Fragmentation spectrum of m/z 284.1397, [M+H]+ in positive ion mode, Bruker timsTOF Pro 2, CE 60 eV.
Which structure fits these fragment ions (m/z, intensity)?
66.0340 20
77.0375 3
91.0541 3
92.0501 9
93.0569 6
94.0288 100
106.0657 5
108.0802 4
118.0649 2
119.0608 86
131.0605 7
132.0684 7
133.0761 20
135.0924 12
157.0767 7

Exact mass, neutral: 283.1321
Base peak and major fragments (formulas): 135.0924 C8H11N2+; 133.0761 C8H9N2+; 132.0684 C8H8N2+; 131.0605 C8H7N2+; 119.0608 C7H7N2+; 94.0288 C5H4NO+; 92.0501 C6H6N+; 66.0340 C4H4N+
What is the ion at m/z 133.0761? C8H9N2+
For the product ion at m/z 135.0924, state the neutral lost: C8H7NO2
Candidate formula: C16H17N3O2
Structure, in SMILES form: N1(C)C(=O)C(C)CN(C(=O)c2ccc[nH]2)c2ccccc21
